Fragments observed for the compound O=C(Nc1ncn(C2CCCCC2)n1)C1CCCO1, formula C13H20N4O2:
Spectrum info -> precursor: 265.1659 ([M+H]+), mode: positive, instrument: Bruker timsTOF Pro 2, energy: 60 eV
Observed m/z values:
{"peaks": [[71.049,412,"C4H7O+"],[83.086,31,"C6H11+"],[85.051,1000,"C2H5N4+"],[95.036,142,"C3H3N4+"],[111.031,113,"C3H3N4O+"]]}
Ion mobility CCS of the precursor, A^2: 165.4
